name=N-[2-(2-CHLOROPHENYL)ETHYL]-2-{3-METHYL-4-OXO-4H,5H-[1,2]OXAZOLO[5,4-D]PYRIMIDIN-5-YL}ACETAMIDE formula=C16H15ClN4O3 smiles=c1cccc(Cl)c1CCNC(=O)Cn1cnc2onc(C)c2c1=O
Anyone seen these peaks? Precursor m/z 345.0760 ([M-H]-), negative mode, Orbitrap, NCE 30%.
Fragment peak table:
STRONG, 30-100%: 123.0201; 149.0232; 150.0310; 164.0468; 181.0132
MEDIUM, 5-30%: 41.9983; 207.0527; 345.0771
